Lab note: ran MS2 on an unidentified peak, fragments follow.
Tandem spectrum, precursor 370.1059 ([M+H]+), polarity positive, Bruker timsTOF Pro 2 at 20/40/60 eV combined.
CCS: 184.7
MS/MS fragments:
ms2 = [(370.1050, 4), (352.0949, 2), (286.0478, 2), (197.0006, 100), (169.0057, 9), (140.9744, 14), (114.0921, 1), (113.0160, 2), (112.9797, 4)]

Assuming [M+H]+, what neutral mass results? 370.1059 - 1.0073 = 369.0986 Da.
Mass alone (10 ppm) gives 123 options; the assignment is C17H20ClNO6, error +1.9 ppm, RDBE 8.
Subformula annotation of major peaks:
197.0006 C9H6ClO3+, loss of C8H15NO3
169.0057 C8H6ClO2+, loss of C9H15NO4
140.9744 C6H2ClO2+, loss of C11H19NO4
112.9797 C5H2ClO+, loss of C12H19NO5
Annotation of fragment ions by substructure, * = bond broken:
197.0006 *C(=O)c1cc(Cl)c2c(c1)OCCO2
169.0057 *c1cc(Cl)c2c(c1)OCCO2
We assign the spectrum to 3-[1-(8-chloro-2,3-dihydro-1,4-benzodioxin-6-yl)-N-(oxan-4-yl)formamido]propanoic acid, formula C17H20ClNO6, SMILES O=C(O)CCN(C(=O)c1cc(Cl)c2c(c1)OCCO2)C1CCOCC1.
